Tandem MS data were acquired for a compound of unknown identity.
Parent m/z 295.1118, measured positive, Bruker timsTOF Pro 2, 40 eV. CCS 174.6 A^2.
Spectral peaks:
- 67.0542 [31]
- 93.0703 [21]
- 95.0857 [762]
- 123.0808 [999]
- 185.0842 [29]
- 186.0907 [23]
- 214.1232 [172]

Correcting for [M+H]+, the parent compound comes out at 295.1118 - 1.0073 = 294.1045 Da.
38 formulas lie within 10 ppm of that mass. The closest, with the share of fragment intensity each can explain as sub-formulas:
C14H16ClFN4 -0.8 ppm, 100%
C14H18N2O3S +2.4 ppm, 100%
C12H15FN6S -6.0 ppm, 100%
C11H16F2N2O5 +6.1 ppm, 100%
Equally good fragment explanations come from C14H18N2O3S and C14H16ClFN4. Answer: C14H18N2O3S, with +2.4 ppm error and RDBE 7.
Breaking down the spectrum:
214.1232 C14H16NO+, loss of H3NO2S
123.0808 C8H11O+, loss of C6H8N2O2S
95.0857 C7H11+, loss of C7H8N2O3S
67.0542 C5H7+, loss of C9H12N2O3S
These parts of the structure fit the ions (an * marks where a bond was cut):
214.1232 *c1cccc(NC(=O)C23CCC(CC2)C3)c1
123.0808 *C(=O)C12CCC(CC1)C2
95.0857 *C12CCC(CC1)C2
Annotated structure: N-(3-sulfamoylphenyl)bicyclo[2.2.1]heptane-1-carboxamide (C14H18N2O3S), NS(=O)(=O)c1cccc(NC(=O)C23CCC(CC2)C3)c1
